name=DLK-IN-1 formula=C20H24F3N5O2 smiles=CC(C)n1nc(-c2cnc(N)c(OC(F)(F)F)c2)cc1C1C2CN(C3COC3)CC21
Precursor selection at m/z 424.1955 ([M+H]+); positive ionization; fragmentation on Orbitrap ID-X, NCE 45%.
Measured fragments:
- m=42.0336 i=45 "C2H4N+"
- m=44.0492 i=36 "C2H6N+"
- m=56.0492 i=464 "C3H6N+"
- m=86.0596 i=560 "C4H8NO+"
- m=94.0646 i=45 "C6H8N+"
- m=108.0802 i=37 "C7H10N+"
- m=211.0968 i=35 "C12H11N4+"
- m=257.0645 i=70 "C10H8F3N4O+"
- m=266.1403 i=51 "C15H16N5+"
- m=283.0805 i=39 "C12H10F3N4O+"
- m=285.0960 i=69 "C12H12F3N4O+"
- m=295.0807 i=30 "C13H10F3N4O+"
- m=297.0960 i=277 "C13H12F3N4O+"
- m=309.0961 i=110 "C14H12F3N4O+"
- m=311.1104 i=38
- m=327.1426 i=250 "C15H18F3N4O+"
- m=339.1426 i=235 "C16H18F3N4O+"
- m=352.1377 i=158 "C16H17F3N5O+"
- m=394.1851 i=999 "C19H23F3N5O+"
- m=424.1955 i=296 "C20H25F3N5O2+"
